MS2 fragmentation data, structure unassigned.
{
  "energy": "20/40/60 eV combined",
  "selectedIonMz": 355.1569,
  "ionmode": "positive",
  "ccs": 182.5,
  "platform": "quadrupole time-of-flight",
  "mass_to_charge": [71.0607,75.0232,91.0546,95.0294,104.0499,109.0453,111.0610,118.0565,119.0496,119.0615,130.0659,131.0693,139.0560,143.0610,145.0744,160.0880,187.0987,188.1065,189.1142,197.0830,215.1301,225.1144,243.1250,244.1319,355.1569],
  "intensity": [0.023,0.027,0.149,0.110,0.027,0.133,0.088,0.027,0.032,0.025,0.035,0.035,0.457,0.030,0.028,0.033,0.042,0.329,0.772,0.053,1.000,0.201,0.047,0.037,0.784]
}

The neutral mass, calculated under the [M+H]+ assumption, is 355.1569 - 1.0073 = 354.1496 Da.
Taking C19H19FN4O2 from the 67 candidates at 10 ppm (+1.2 ppm error, RDBE 12).
Annotated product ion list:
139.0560 C8H8FO+, loss of C11H12N4O
119.0496 C8H7O+, loss of C11H13FN4O
111.0610 C7H8F+, loss of C12H12N4O2
109.0453 C7H6F+, loss of C12H14N4O2; fluorobenzyl
95.0294 C6H4F+, loss of C13H16N4O2
91.0546 C7H7+, loss of C12H13FN4O2
Matched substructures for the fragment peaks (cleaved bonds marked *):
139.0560 *C(C)Oc1ccccc1F
119.0496 *c1ccccc1OC(*)C
95.0294 *c1ccccc1F
The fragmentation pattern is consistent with CCc1nc(-c2ccccc2NC(=O)C(C)Oc2ccccc2F)n[nH]1, formula C19H19FN4O2.
